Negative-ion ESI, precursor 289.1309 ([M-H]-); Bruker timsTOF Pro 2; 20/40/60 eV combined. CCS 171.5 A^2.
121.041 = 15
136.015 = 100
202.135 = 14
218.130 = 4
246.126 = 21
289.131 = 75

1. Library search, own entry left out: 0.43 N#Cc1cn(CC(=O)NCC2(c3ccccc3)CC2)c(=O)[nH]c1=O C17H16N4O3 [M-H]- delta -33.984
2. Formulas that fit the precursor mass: C14H18N4O3 (+1.0 ppm), C11H22ClF3N2O (+3.1 ppm), C9H19ClN8O (+3.9 ppm); 18 CHNOPSFCl formulas within 10 ppm
3. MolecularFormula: C14H18N4O3
4. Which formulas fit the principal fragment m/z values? 246.126 C13H16N3O2-, 218.130 C12H16N3O-, 136.015 C5H2N3O2-, 121.041 C6H5N2O-
5. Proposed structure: N#Cc1cn(CCC(=O)NC2CCCCC2)c(=O)[nH]c1=O
6. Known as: 3-(5-cyano-2,4-dioxo-1,2,3,4-tetrahydropyrimidin-1-yl)-N-cyclohexylpropanamide
